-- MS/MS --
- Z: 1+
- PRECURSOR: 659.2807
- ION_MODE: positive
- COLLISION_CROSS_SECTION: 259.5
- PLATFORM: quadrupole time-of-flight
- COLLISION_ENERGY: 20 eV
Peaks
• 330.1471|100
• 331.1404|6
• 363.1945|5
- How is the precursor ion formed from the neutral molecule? [2M+H]+
- Write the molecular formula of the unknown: C17H19N3O4
